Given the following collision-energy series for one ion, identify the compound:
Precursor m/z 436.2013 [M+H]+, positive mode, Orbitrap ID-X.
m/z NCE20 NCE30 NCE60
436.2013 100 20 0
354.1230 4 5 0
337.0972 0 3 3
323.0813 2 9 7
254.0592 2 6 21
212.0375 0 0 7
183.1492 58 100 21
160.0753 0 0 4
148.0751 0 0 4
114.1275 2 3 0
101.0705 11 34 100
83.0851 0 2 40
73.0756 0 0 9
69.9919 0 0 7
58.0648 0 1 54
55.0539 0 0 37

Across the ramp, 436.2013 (C20H30N5O4S+) is the base peak at the low end and 101.0705 (C4H9N2O+) at the high end.
{"formula": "C20H29N5O4S", "smiles": "CN(CCNC(=O)c1nnc(-c2ccc(S(=O)(=O)N(C)C)cc2)o1)C1CCCCC1", "name": "N-{2-[CYCLOHEXYL(METHYL)AMINO]ETHYL}-5-[4-(DIMETHYLSULFAMOYL)PHENYL]-1,3,4-OXADIAZOLE-2-CARBOXAMIDE"}
